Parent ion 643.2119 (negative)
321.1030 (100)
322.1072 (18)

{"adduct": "[2M-H]-", "formula": "C14H18N4O3S", "fragments": "321.1030 C14H17N4O3S-", "rdbe": "8", "instrument": "Bruker timsTOF Pro 2", "collision_energy": "20 eV", "ccs": "238.5"}
